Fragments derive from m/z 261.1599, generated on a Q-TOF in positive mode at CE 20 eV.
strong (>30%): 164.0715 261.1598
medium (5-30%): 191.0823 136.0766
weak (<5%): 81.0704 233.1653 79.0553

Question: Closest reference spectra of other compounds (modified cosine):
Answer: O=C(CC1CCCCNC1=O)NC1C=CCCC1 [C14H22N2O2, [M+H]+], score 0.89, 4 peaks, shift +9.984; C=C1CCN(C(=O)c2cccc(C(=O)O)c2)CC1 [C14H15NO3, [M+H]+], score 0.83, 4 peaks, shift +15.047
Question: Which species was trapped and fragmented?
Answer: [M+H-CH3OH]+
Question: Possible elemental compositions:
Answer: C16H24N2O3 (+0.5 ppm), C9H24N8OS (-1.8 ppm), C10H25N6O2P (+4.0 ppm), C15H29ClO3 (-5.8 ppm); 14 CHNOPSFCl formulas within 10 ppm
Question: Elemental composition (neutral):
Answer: C16H24N2O3
Question: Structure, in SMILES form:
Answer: COC(C)(CNC(=O)c1cc(O)nc(C(C)C)c1)C1CC1
Question: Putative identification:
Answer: N-(2-cyclopropyl-2-methoxypropyl)-2-hydroxy-6-(propan-2-yl)pyridine-4-carboxamide
